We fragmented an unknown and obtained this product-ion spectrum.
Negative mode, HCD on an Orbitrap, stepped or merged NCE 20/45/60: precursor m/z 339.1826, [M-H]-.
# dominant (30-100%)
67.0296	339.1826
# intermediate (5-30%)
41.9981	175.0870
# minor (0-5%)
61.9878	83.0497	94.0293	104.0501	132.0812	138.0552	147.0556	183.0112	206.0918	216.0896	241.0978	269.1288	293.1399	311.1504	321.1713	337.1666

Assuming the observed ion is [M-H]-, M is 339.1826 + 1.0073 = 340.1899 Da.
We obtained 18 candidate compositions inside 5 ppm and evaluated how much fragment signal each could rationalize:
C19H24N4O2 -0.1 ppm, 96%
C9H22F2N10O2 +1.0 ppm, 88%
C16H25FN4O3 -3.5 ppm, 93%
The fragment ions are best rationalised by C19H24N4O2 (delta -0.1 ppm, RDBE 10).
Interpreting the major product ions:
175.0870 C10H11N2O-, loss of C9H12N2O
132.0812 C9H10N-, loss of C10H13N3O2
104.0501 C7H6N-, loss of C12H17N3O2
67.0296 C3H3N2-, loss of C16H20N2O2
41.9981 CNO-, loss of C18H23N3O; cyanate
Confirmed: O=C(NC1CC(Cn2cccn2)CC1O)c1ccc(C2CCC2)nc1 (C19H24N4O2).
